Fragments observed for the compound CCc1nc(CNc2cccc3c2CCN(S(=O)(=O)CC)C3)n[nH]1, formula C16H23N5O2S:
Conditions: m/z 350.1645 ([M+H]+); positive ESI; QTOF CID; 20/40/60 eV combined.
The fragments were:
+++ over 30%: [98.071 [C4H8N3+] / 350.165 [C16H24N5O2S+]]
++ 5 to 30%: [110.071 [C5H8N3+] / 119.073 [C8H9N+] / 130.065 [C9H8N+] / 131.072 [C9H9N+] / 132.081 [C9H10N+] / 144.081 [C10H10N+] / 145.077 [C9H9N2+] / 146.084 [C9H10N2+] / 147.092 [C9H11N2+] / 159.092 [C10H11N2+] / 227.129 [C13H15N4+] / 228.136 / 241.144 [C14H17N4+]]
+ up to 5%: [229.143 [C13H17N4+]]
Collision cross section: 172.6
